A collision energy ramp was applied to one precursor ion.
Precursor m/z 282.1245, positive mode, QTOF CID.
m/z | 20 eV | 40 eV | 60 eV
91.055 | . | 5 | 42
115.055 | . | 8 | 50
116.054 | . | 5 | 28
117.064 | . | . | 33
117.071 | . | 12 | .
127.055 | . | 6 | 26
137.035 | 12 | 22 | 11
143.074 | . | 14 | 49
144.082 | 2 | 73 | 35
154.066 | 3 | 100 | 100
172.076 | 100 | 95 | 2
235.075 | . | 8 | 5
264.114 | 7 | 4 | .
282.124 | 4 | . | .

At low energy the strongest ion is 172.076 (C11H10NO+), but at high energy 154.066 (C11H8N+) outgrows it.
Q: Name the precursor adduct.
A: [M+H]+
Q: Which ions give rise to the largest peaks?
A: 172.076 C11H10NO+; 154.066 C11H8N+; 144.082 C10H10N+; 143.074 C10H9N+; 137.035 C6H5N2O2+; 127.055 C10H7+; 115.055 C9H7+
Q: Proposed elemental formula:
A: C16H15N3O2
Q: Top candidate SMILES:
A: c1cncc(NC(=O)c2cc3ccccc3n2CC)c1O
